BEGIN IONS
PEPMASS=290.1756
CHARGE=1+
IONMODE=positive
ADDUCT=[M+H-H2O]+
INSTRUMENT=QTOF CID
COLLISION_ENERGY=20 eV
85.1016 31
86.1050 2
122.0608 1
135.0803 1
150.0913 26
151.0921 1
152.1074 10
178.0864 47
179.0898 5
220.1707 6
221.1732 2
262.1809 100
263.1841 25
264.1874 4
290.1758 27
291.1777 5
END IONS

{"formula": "C17H25NO4", "fragments": "262.1809 C16H24NO2+, 220.1707 C14H22NO+, 178.0864 C10H12NO2+, 152.1074 C9H14NO+, 150.0913 C9H12NO+, 85.1016 C6H13+", "smiles": "CCOc1cc(NC(=O)CC(CC)(CC)C(=O)O)ccc1C", "name": "3-[(3-ethoxy-4-methylphenyl)carbamoyl]-2,2-diethylpropanoic acid"}
